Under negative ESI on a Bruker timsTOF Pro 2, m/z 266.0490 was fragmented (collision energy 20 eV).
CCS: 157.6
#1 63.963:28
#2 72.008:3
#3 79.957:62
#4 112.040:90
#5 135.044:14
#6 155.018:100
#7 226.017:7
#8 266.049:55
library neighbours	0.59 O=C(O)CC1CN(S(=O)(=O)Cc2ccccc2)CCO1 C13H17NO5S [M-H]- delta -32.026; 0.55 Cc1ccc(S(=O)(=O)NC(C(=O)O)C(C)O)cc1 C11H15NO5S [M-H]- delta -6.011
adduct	[M-H]-
neutral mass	267.0565
candidate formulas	C12H13NO4S (-0.9 ppm), C11H11FN3O2P (-3.8 ppm), C9H14FNO5S (-5.2 ppm), C10H12F3NO2S (+8.2 ppm); 25 CHNOPSFCl formulas within 10 ppm
formula	C12H13NO4S
fragments	226.017 C9H8NO4S-, 155.018 C7H7O2S-, 112.040 C5H6NO2-, 79.957 O3S-, 63.963 O2S-
smiles	C#CCN(CC(=O)O)S(=O)(=O)Cc1ccccc1
